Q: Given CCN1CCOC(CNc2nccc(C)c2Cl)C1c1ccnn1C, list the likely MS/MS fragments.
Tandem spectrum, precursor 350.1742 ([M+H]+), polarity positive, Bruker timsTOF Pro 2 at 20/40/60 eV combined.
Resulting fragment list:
[
72.0818 (6)
90.0343 (4)
92.0503 (2)
95.0608 (2)
96.0687 (4)
98.0606 (3)
98.9999 (3)
100.0764 (6)
119.0611 (3)
125.0715 (76)
126.0110 (17)
126.0920 (18)
155.0376 (100)
196.1452 (68)
208.1450 (8)
350.1747 (62)
]
